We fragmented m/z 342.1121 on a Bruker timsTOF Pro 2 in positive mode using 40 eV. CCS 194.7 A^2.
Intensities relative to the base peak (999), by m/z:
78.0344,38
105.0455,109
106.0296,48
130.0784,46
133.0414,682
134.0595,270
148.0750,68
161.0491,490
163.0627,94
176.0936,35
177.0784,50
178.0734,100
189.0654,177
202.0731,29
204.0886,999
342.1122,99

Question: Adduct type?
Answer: [M+H]+
Question: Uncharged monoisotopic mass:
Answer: 341.1043
Question: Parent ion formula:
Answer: C17H17ClN5O+
Question: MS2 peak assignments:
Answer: 204.0886 C9H10N5O+, 189.0654 C8H7N5O+, 130.0784 C10H10+
Question: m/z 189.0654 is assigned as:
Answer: C8H7N5O+
Question: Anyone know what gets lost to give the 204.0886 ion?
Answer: C8H7Cl
Question: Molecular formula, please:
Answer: C17H16ClN5O
Question: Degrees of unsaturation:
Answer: 12
Question: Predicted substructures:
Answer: amide; benzene ring; pyridine; aryl chloride
Question: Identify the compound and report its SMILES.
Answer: Cn1nnc2cc(C(=O)NC3CC(c4ccc(Cl)cc4)C3)cnc21
